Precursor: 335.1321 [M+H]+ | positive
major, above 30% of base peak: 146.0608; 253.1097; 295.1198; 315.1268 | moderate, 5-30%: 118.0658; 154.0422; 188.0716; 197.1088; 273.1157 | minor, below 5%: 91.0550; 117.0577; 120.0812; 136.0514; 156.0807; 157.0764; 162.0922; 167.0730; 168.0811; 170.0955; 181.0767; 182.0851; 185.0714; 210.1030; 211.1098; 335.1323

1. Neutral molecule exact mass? 334.1241
2. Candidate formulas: C18H20ClFN2O (0.0 ppm), C16H16F2N4O2 (+2.1 ppm), C14H21F2N2O3P (-2.9 ppm), C11H25ClFN2O4P (+7.1 ppm), C10H21ClF2N4O4 (+8.6 ppm); 67 CHNOPSFCl formulas within 10 ppm
3. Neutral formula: C16H16F2N4O2
4. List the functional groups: amide; benzene ring; pyrazole
5. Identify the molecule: 1-acetyl-N-[3-(difluoromethyl)-5-methyl-1H-pyrazol-4-yl]-2,3-dihydro-1H-indole-5-carboxamide
6. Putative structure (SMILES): CC(=O)N1CCc2cc(C(=O)Nc3c(C(F)F)n[nH]c3C)ccc21
7. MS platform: Bruker timsTOF Pro 2
8. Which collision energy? stepped 20/40/60 eV
9. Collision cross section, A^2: 268.4
